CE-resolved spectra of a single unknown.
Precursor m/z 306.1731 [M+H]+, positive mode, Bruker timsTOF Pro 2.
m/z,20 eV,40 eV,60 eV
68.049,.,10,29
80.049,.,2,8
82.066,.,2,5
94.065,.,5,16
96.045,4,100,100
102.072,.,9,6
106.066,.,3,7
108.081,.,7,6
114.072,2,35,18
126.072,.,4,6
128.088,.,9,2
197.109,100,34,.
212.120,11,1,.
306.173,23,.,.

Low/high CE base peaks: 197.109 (C10H14FN2O+) / 96.045 (C5H6NO+).
1. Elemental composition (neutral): C15H20FN5O
2. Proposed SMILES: Cc1cc(CN2CC(F)CC2CNCc2cncnc2)on1
